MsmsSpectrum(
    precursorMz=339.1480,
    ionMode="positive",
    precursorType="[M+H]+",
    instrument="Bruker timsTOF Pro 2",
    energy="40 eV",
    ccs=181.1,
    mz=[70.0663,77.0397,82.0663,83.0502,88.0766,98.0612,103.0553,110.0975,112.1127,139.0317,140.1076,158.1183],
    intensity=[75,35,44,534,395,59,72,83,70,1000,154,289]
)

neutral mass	338.1397
candidate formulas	C17H23ClN2O3 (+3.0 ppm), C14H23FO8 (+9.0 ppm), C11H22N4O8 (-9.0 ppm); 54 CHNOPSFCl formulas within 10 ppm
formula	C17H23ClN2O3
diagnostic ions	77.0397 = phenyl
smiles	O1CCC2(C1)CN(C(=O)NCc1cc(Cl)ccc1C)CC(C)O2
name	N-[(5-chloro-2-methylphenyl)methyl]-7-methyl-2,6-dioxa-9-azaspiro[4.5]decane-9-carboxamide
